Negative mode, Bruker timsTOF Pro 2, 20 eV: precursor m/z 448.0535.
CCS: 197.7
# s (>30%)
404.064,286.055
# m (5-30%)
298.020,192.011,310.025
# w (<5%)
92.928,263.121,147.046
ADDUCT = [M+HCOO]-
NEUTRAL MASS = 403.0548
CANDIDATE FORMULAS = C11H10F5N5O6 (+0.4 ppm), C19H17NO5S2 (+1.2 ppm), C20H13N5OS2 (-2.1 ppm), C15H11ClFN9S (+5.5 ppm), C15H15ClFN3O7 (-7.3 ppm); 221 CHNOPSFCl formulas within 10 ppm
FORMULA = C19H17NO5S2
PRECURSOR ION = C20H18NO7S2-
FRAGMENTS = 404.064 C19H18NO5S2-; 286.055 C15H12NO3S-
RDBE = 12
SMILES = O=C(c1cc2ccccc2oc1=O)N(Cc1cccs1)C1CCS(=O)(=O)C1
